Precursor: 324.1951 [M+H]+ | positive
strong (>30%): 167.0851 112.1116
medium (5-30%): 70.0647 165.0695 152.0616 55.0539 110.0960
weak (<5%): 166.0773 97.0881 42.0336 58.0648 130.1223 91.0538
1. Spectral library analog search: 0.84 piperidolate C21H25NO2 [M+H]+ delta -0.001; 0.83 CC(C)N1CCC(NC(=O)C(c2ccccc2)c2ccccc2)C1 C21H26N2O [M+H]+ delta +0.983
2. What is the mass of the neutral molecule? 323.1885
3. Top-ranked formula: C21H25NO2
4. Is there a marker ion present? 70.0647 = pyrrolinium (proline/pyrrolidine immonium)
5. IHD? 10
6. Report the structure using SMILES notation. CC(CN1CCCC1)OC(=O)C(c1ccccc1)c1ccccc1
7. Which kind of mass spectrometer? Orbitrap ID-X
8. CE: 60% (normalized)
